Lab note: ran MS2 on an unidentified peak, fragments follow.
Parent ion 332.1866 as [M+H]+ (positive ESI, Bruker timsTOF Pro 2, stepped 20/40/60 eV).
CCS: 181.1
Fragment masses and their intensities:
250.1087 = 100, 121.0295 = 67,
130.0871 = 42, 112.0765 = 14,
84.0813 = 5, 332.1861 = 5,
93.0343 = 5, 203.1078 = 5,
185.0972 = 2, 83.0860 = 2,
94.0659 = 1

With [M+H]+ as the ion type, we get M = 332.1866 - 1.0073 = 331.1793.
Mass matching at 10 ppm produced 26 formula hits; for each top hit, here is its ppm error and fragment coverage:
C12H25N7O2S +0.8 ppm, 99%
C19H25NO4 +2.9 ppm, 100%
C9H23F2N7O4 +4.1 ppm, 64%
C14H26ClN5O2 +5.5 ppm, 69%
C13H26N5O3P +6.0 ppm, 97%
Fragments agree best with C19H25NO4, which has 8 rings plus double bonds and a +2.9 ppm error.
What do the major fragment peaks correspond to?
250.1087 C13H16NO4+, loss of C6H10
203.1078 C13H15O2+, loss of C6H11NO2
130.0871 C6H12NO2+, loss of C13H14O2
121.0295 C7H5O2+, loss of C12H21NO2
112.0765 C6H10NO+, loss of C13H16O3
93.0343 C6H5O+, loss of C13H21NO3
84.0813 C5H10N+, loss of C14H16O4; tetrahydropyridinium (piperidine type)
Structural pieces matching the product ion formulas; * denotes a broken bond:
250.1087 *Oc1ccccc1C(=O)N1CCC(C(=O)O)CC1
203.1078 *C(=O)c1ccccc1OC1CCCCC1
130.0871 *N1CCC(C(=O)O)CC1
121.0295 *Oc1ccccc1C(*)=O
Hence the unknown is O=C(O)C1CCN(C(=O)c2ccccc2OC2CCCCC2)CC1, corresponding to C19H25NO4.
